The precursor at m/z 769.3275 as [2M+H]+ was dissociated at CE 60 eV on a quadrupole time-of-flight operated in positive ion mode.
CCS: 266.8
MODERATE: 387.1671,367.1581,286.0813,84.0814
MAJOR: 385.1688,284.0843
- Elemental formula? C22H25ClN2O2
- Which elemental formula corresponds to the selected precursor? C44H51Cl2N4O4+
- Fragment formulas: 367.1581 C22H24ClN2O+, 284.0843 C17H15ClNO+, 84.0814 C5H10N+
- Any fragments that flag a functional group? 84.0814 = tetrahydropyridinium (piperidine type)
- Which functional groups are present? amide; alcohol; aniline nitrogen; benzene ring; piperidine; aryl chloride
- Name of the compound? 1-(3-{[3-(2-chlorophenyl)cyclobutyl]amino}benzoyl)piperidin-3-ol
- Structure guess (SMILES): c1(Cl)ccccc1C1CC(Nc2cccc(C(=O)N3CCCC(O)C3)c2)C1
